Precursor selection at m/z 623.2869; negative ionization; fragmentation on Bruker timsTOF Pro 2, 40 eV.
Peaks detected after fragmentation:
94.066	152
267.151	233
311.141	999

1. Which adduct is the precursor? [2M-H]-
2. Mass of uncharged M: 312.1474
3. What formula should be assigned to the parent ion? C36H39N4O6-
4. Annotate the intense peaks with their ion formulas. 311.141 C18H19N2O3-, 267.151 C17H19N2O-, 94.066 C6H8N-
5. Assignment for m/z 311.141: C18H19N2O3-
6. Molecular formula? C18H20N2O3
7. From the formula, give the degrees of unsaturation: 10
8. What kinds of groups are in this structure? carboxylic acid; amide; nitrile; benzene ring; pyrrolidine
9. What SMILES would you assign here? N#CC1(C(=O)N2CC(C(=O)O)C(c3ccccc3)C2)CCCC1
